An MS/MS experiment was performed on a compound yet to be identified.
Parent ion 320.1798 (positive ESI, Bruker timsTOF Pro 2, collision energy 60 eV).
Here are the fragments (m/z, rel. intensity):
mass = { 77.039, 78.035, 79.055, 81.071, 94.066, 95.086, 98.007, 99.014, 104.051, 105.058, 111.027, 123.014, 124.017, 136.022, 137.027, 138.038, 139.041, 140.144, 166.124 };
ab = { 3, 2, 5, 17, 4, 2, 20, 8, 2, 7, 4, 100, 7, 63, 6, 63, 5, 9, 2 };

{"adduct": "[M+H]+", "neutral_mass": "319.1718", "formula": "C17H25N3OS", "rdbe": "7", "smiles": "O=C(NC(c1nccs1)C1CC1)N1CCC2(CCCCC2)C1"}
